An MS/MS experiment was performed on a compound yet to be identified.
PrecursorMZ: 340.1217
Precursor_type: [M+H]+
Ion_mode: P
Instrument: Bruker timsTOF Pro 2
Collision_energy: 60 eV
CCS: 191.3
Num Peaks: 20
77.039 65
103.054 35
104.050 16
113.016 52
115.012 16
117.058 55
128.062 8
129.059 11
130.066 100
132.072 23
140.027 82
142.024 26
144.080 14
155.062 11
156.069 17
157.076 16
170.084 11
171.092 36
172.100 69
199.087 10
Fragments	172.100 C11H12N2+, 171.092 C11H11N2+, 156.069 C10H8N2+, 140.027 C7H7ClN+, 117.058 C8H7N+, 113.016 C6H6Cl+, 104.050 C7H6N+, 77.039 C6H5+
Formula	C19H18ClN3O
Smiles	Cc1ccc(NC(=O)c2ccc(-n3nc(C)cc3C)cc2)c(Cl)c1
Name	N-(2-chloro-4-methylphenyl)-4-(3,5-dimethyl-1H-pyrazol-1-yl)benzamide
